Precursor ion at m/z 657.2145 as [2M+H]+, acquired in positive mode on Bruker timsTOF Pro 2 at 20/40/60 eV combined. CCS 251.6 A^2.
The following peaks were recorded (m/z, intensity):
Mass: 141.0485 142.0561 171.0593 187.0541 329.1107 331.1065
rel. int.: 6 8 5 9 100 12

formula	C13H20N4O2S2
fragments	171.0593 C7H11N2OS+, 141.0485 C6H9N2S+
rdbe	6
smiles	CC(C)Cn1cnc(S(=O)(=O)Nc2nc(C(C)C)cs2)c1
name	1-(2-methylpropyl)-N-[4-(propan-2-yl)-1,3-thiazol-2-yl]-1H-imidazole-4-sulfonamide
